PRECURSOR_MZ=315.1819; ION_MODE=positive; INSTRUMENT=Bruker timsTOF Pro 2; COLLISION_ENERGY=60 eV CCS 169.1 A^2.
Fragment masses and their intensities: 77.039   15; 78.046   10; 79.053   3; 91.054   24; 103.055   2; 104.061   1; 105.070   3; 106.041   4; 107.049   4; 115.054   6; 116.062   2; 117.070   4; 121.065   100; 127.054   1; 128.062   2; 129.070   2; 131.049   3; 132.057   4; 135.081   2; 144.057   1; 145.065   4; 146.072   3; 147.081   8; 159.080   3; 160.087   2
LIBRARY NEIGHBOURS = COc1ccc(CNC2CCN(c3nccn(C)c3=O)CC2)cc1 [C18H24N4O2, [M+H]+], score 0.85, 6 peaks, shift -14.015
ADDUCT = [M+H]+
FORMULA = C17H22N4O2
SMILES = COc1ccc(CC2CCCN(C(=O)c3cnnn3C)C2)cc1
NAME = 3-[(4-methoxyphenyl)methyl]-1-(1-methyl-1H-1,2,3-triazole-5-carbonyl)piperidine
